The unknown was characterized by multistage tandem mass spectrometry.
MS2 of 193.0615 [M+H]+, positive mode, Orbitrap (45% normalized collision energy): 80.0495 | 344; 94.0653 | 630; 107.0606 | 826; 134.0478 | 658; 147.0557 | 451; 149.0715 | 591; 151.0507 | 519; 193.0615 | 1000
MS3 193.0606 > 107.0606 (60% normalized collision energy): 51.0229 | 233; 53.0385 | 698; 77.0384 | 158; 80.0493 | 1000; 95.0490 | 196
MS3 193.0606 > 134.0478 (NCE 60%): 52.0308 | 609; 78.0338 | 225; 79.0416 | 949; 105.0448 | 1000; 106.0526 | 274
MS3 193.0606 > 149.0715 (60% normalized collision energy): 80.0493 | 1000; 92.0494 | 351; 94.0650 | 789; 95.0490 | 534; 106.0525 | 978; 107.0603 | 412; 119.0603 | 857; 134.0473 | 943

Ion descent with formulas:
C9H9N2O3+ -(C3H2O3)-> C6H7N2+
C9H9N2O3+ -(C2H3O2)-> C7H6N2O+
C9H9N2O3+ -(CO2)-> C8H9N2O+
- MolecularFormula: C9H8N2O3
- Suggested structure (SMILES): Cn1c(=O)[nH]c2ccc(C(=O)O)cc21
